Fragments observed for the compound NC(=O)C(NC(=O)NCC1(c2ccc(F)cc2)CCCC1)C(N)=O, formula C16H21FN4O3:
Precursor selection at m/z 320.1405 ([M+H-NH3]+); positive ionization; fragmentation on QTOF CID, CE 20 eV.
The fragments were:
| m/z | rel. int. |
|---|---|
| 73.0396 | 100 |
| 320.1408 | 43 |
| 109.0449 | 22 |
| 144.0403 | 21 |
| 177.1069 | 16 |
| 116.0456 | 12 |
| 303.1154 | 4 |
